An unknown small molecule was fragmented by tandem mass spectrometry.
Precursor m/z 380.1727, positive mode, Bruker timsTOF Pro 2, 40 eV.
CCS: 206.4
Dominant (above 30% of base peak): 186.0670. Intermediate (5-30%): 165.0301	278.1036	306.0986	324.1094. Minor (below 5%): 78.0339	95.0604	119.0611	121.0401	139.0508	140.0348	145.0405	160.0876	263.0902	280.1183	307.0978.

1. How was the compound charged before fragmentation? [M+H]+
2. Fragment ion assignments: 324.1094 C16H14N5O3+, 306.0986 C16H12N5O2+, 186.0670 C10H8N3O+
3. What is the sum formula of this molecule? C20H21N5O3
4. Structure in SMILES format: O=C(OC(C)(C)C)c1cncc(NC(=O)c2cnn(-c3ccccn3)c2C)c1
